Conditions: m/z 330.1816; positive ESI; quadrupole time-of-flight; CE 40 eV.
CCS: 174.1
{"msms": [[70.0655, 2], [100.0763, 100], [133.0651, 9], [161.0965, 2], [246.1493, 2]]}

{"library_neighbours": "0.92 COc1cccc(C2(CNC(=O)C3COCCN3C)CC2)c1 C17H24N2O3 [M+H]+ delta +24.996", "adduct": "[M+H]+", "candidate_formulas": "C18H23N3O3 (+1.2 ppm), C17H28ClNO3 (-4.4 ppm), C16H20FN7 (-6.4 ppm), C11H28FN5OS2 (+7.3 ppm), C14H29ClFNO4 (-7.9 ppm); 36 CHNOPSFCl formulas within 10 ppm", "formula": "C18H23N3O3", "groups": "tertiary amine; benzene ring; morpholine", "smiles": "Cc1noc(C2COCCN2CCCc2ccc3c(c2)CCO3)n1"}
